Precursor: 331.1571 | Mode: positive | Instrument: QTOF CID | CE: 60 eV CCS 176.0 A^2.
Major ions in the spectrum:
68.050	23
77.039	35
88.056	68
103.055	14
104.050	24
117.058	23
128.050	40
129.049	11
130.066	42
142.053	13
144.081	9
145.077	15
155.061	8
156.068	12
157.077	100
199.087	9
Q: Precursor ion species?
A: [M+H]+
Q: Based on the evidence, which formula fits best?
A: C17H19FN4O2
Q: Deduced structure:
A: NC(=O)C1CC(F)CN1C(=O)CCc1cnn(-c2ccccc2)c1
